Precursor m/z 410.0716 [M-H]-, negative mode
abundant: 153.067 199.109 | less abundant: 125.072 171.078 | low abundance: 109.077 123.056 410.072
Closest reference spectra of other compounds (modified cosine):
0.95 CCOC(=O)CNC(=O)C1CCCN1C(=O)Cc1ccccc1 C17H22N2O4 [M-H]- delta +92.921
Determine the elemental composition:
C17H22BrN3O4
Fragmentation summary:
199.109 C9H15N2O3-; 171.078 C7H11N2O3-; 153.067 C7H9N2O2-; 125.072 C6H9N2O-
Assigned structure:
c1c(Br)cccc1CNC(=O)N1CCCC1C(=O)NCC(=O)OCC
Which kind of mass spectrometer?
Bruker timsTOF Pro 2
CE:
20/40/60 eV combined
Collision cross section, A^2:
190.5
